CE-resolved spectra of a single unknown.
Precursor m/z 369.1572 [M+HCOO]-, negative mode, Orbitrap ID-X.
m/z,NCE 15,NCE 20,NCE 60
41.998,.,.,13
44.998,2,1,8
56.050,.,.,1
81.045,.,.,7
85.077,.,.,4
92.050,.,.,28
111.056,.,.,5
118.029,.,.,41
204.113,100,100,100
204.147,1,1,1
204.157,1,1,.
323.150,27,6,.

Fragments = 323.150 C18H19N4O2-, 118.029 C7H4NO-, 92.050 C6H6N-, 41.998 CNO-
Formula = C18H20N4O2
Name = 1,4-Piperazinedicarboxanilide
Smiles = c1cccc(NC(=O)N2CCN(C(=O)Nc3ccccc3)CC2)c1
